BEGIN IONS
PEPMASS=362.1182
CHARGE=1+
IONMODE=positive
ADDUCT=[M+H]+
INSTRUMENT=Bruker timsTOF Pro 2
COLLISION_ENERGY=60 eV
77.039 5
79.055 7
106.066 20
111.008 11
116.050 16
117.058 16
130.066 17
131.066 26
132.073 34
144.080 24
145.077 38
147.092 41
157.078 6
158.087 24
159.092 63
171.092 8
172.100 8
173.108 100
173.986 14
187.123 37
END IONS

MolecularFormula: C17H19N3O4S
Groups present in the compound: amide, aniline nitrogen, sulfonamide, benzene ring, furan
SMILES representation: S(N)(=O)(=O)c1ccc(C(=O)N2CCN(C3CC3)c3c(C)cccc32)o1
Identified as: 5-(4-cyclopropyl-5-methyl-1,2,3,4-tetrahydroquinoxaline-1-carbonyl)furan-2-sulfonamide
